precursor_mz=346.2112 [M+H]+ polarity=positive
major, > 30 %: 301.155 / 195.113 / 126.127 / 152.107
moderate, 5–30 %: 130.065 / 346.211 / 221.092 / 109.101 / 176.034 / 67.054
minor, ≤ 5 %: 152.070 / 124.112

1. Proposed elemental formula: C19H27N3O3
2. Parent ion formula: C19H28N3O3+
3. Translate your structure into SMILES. COc1ccc(C(=O)N(C)C)cc1NC(=O)N1CCCC1C1CCC1
4. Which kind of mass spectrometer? Orbitrap ID-X
5. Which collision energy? 20% (normalized)
